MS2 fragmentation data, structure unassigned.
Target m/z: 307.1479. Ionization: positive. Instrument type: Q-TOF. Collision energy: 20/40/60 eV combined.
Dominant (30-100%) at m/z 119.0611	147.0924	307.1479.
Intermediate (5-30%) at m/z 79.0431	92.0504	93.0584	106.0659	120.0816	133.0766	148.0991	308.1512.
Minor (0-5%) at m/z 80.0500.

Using [M+H]+, the arithmetic 307.1479 - 1.0073 gives 306.1406 Da for M.
Exam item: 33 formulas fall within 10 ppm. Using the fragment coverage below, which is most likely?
C14H16F2N6 +0.6 ppm, 93%
C16H22N2O2S +1.4 ppm, 93%
C11H17F3N6O -3.2 ppm, 93%
C13H20F2N2O4 +4.9 ppm, 93%
Peak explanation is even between C16H22N2O2S and C14H16F2N6. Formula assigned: C16H22N2O2S (+1.4 ppm, RDBE 7).
Identify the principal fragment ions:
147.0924 C9H11N2+, loss of C7H12O2S
133.0766 C8H9N2+, loss of C8H14O2S
119.0611 C7H7N2+, loss of C9H16O2S
93.0584 C6H7N+, loss of C10H16NO2S
79.0431 C5H5N+, loss of C11H18NO2S
These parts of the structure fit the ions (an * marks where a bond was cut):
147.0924 *N(Cc1ccncc1)C1CC1
93.0584 *Cc1ccncc1
79.0431 *c1ccncc1
Which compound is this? N-cyclopropyl-N-[(pyridin-4-yl)methyl]-1-{spiro[2.3]hexan-5-yl}methanesulfonamide, C16H22N2O2S, SMILES O=S(=O)(CC1CC2(CC2)C1)N(Cc1ccncc1)C1CC1.
